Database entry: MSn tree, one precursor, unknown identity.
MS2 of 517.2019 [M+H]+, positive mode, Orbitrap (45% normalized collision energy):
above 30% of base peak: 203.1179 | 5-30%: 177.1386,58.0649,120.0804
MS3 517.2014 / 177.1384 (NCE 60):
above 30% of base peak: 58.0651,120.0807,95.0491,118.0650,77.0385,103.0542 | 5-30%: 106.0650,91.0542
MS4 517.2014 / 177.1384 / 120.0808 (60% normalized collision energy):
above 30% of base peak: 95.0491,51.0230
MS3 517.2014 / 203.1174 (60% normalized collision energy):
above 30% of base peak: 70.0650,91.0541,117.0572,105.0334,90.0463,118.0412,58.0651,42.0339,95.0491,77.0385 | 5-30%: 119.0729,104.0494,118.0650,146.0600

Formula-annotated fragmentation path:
C27H29N6O3S+, minus C16H12N4O3S gives C11H17N2+, minus C3H7N gives C8H10N+
C27H29N6O3S+, minus C15H14N4O2S gives C12H15N2O+
{"formula": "C27H28N6O3S", "smiles": "CN1CCN(c2ccc(C(=O)Nc3cc(-c4cccc(NS(=O)(=O)c5ccccc5)c4)[nH]n3)cc2)CC1", "name": "bpr1j-097"}
